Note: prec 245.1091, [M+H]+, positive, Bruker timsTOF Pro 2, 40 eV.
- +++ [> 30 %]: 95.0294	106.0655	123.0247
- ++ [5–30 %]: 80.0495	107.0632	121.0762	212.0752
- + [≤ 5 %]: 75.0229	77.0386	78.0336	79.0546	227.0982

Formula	C14H13FN2O
Smiles	CC(NC(=O)c1ccc(F)cc1)c1cccnc1
